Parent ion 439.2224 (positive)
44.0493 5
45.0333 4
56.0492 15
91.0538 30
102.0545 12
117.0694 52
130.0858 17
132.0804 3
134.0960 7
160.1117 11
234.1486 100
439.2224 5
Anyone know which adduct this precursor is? [M+H]+. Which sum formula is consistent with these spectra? C25H30N2O5. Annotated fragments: 234.1486 C14H20NO2+; 117.0694 C9H9+; 91.0538 C7H7+. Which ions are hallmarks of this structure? 91.0538 = benzyl/tropylium. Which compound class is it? Carboxylic acids and derivatives / Amino acids, peptides, and analogues. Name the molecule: quinapril. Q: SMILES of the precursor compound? CCOC(=O)C(CCc1ccccc1)NC(C)C(=O)N1Cc2ccccc2CC1C(=O)O. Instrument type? Orbitrap ID-X. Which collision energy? NCE 20/30/60 merged.
